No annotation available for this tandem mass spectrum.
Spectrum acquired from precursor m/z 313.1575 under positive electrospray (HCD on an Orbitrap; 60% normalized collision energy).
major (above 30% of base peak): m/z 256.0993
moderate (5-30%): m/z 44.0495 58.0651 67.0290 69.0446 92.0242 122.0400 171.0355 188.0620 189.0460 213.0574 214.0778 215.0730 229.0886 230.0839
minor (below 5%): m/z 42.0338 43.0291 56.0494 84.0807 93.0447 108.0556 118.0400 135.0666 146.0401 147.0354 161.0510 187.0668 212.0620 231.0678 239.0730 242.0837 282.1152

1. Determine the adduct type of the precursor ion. [M+H]+
2. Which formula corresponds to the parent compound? C16H17FN6
3. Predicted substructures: tertiary amine, nitrile, benzene ring, piperazine, pyrimidine, aryl fluoride
4. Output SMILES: CN1CCN(c2nc(N)c(C#N)c(-c3ccc(F)cc3)n2)CC1
